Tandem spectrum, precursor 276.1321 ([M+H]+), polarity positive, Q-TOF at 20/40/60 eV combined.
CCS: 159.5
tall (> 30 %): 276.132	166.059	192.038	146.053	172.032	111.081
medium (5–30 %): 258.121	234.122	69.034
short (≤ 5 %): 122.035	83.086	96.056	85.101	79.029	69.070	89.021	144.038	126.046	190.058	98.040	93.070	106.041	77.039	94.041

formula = C12H16F3N3O
smiles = FC(F)(F)c1n[nH]c(NC(=O)CC(C)C2CC2)c1C
